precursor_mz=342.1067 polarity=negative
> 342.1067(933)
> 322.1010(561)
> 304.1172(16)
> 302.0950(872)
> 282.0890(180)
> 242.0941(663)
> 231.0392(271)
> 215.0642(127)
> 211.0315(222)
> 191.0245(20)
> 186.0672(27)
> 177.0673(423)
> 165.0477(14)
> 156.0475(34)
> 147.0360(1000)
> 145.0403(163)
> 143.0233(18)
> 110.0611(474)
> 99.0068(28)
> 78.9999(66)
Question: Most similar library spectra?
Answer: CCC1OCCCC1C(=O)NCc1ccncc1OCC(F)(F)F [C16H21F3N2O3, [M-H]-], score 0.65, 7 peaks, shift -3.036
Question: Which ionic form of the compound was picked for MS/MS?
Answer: [M-H]-
Question: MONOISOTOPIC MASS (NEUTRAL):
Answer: 343.1144
Question: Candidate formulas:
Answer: C15H16F3N3O3 (-1.2 ppm), C12H23ClFN3O3S (+2.1 ppm), C12H18ClN7O3 (-5.8 ppm); 72 CHNOPSFCl formulas within 10 ppm
Question: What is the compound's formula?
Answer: C15H16F3N3O3
Question: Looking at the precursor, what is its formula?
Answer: C15H15F3N3O3-
Question: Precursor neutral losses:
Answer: FH (hydrogen fluoride) to 322.1010
Question: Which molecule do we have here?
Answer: 2-ethyl-4-methyl-N-{[2-(2,2,2-trifluoroethoxy)pyridin-3-yl]methyl}-1,3-oxazole-5-carboxamide
Question: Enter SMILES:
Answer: CCc1nc(C)c(C(=O)NCc2cccnc2OCC(F)(F)F)o1
Question: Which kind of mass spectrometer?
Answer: Bruker timsTOF Pro 2
Question: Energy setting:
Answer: 20 eV
Question: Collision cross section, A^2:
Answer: 184.1
